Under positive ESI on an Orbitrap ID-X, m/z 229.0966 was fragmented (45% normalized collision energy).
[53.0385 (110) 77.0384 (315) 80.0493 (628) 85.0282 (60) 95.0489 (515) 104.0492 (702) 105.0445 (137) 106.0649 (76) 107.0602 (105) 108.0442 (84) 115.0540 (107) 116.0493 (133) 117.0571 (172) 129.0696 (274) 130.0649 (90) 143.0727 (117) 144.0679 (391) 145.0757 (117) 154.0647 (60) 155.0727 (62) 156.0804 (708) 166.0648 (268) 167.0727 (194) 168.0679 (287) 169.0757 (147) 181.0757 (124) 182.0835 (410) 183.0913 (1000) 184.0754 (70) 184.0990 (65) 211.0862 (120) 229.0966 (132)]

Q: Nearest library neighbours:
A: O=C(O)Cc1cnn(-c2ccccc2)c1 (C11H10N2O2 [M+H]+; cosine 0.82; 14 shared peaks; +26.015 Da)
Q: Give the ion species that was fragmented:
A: [M+H]+
Q: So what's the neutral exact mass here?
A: 228.0899
Q: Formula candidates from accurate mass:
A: C10H16ClF3 (+0.3 ppm), C8H13ClN6 (+1.3 ppm), C13H12N2O2 (-2.4 ppm), C6H9FN8O (+4.3 ppm); 6 CHNOPSFCl formulas within 5 ppm
Q: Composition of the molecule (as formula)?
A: C13H12N2O2
Q: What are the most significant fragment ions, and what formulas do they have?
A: 183.0913 C12H11N2+; 182.0835 C12H10N2+; 156.0804 C11H10N+
Q: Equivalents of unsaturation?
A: 9
Q: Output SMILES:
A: O=C(O)C1CC1c1cnn(-c2ccccc2)c1
